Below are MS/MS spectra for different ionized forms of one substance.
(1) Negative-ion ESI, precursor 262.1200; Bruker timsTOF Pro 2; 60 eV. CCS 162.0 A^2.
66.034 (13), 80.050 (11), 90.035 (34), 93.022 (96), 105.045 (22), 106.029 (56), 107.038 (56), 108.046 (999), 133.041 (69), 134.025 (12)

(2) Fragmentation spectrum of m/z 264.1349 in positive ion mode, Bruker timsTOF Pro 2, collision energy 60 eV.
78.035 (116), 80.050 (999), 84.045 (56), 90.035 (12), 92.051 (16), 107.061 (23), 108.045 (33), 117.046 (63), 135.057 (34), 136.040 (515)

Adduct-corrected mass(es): 263.1273 from 262.1200 as [M-H]-, 263.1276 from 264.1349 as [M+H]+.
formula: C13H17N3O3
fragments: from the [M-H]- precursor, 133.041 C7H5N2O-; 108.046 C6H6NO-; 107.038 C6H5NO-; 106.029 C6H4NO-; 93.022 C5H3NO-
smiles: Cc1ccnc(O)c1C(=O)NC1CCNC(=O)CC1
